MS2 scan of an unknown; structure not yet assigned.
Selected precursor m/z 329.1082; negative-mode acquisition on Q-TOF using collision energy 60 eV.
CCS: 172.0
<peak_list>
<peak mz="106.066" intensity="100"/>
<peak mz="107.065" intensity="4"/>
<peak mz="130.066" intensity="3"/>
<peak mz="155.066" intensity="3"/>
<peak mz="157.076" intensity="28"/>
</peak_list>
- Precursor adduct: [M-H]-
- Molecular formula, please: C16H18N4O2S
- Inferred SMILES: Cc1cccc(-n2ccnc2S(=O)(=O)CCCc2cn[nH]c2)c1
